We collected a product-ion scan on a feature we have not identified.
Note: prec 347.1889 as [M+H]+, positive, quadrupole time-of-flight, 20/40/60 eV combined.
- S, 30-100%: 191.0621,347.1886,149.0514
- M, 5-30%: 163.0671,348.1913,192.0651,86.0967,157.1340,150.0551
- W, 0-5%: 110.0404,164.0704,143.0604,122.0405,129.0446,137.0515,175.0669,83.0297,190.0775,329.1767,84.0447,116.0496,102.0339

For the [M+H]+ case the neutral comes to 347.1889 - 1.0073 = 346.1816 Da.
Against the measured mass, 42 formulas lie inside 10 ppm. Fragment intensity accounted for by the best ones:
C9H25F2N8O2P +2.9 ppm, 51%
C18H23FN4O2 +3.2 ppm, 90%
C13H24ClFN8 +5.7 ppm, 48%
C13H26N6O3S +8.4 ppm, 51%
Looks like C18H23FN4O2 is the answer: fragments fit, +3.2 ppm, RDBE 9.
Fragment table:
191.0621 C10H8FN2O+, loss of C8H16N2O
163.0671 C9H8FN2+, loss of C9H16N2O2
157.1340 C8H17N2O+, loss of C10H7FN2O
149.0514 C8H6FN2+, loss of C10H18N2O2
86.0967 C5H12N+, loss of C13H12FN3O2
Fragment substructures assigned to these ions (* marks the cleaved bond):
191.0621 *C(=O)CCc1nc2c(F)cccc2[nH]1
163.0671 *CCc1nc2c(F)cccc2[nH]1
157.1340 *NC1CC(C(C)(C)C)NC1=O
149.0514 *Cc1nc2c(F)cccc2[nH]1
Annotation: CC(C)(C)C1CC(NC(=O)CCc2nc3c(F)cccc3[nH]2)C(=O)N1, C18H23FN4O2
